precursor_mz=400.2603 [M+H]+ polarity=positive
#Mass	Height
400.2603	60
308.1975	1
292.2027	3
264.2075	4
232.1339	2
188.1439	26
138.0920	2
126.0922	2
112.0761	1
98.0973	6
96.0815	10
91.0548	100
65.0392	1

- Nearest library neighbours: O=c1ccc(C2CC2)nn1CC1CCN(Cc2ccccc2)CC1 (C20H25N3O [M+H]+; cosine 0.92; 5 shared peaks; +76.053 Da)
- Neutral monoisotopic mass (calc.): 399.2522
- Formula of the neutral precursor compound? C23H33N3O3
- What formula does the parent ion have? C23H34N3O3+
- Which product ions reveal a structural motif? 91.0548 = benzyl/tropylium
- What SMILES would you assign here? C1CC1C(=O)N1CCCN(CC2CCN(C(=O)OCc3ccccc3)CC2)CC1
- Which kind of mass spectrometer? Bruker timsTOF Pro 2
- Energy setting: stepped 20/40/60 eV
- Collision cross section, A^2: 193.2
